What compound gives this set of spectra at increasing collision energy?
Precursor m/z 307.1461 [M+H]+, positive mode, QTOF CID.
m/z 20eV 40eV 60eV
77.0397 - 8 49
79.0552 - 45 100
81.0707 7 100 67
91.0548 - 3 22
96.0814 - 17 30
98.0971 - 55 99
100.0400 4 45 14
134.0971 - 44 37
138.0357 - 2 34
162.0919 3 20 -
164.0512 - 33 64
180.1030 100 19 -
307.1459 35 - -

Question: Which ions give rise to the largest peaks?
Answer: 164.0512 C9H7FNO+, 162.0919 C10H12NO+, 138.0357 C7H5FNO+, 98.0971 C6H12N+, 96.0814 C6H10N+
Question: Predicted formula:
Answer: C16H19FN2O3
Question: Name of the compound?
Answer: 3-(5-tert-butyl-1,3-oxazol-2-yl)-N-(2-fluoro-4-hydroxyphenyl)propanamide
Question: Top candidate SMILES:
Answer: CC(C)(C)c1cnc(CCC(=O)Nc2ccc(O)cc2F)o1
